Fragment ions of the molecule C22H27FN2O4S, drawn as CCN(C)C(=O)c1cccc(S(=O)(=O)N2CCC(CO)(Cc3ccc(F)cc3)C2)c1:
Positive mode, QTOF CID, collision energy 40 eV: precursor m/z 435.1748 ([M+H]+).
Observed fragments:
105.0343;0.09|109.0455;1.00 "C7H6F+"|147.0645;0.11|162.0920;0.40|168.9959;0.10 "C7H5O3S+"|191.1113;0.14|255.0806;0.24
CCS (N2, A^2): 198.2
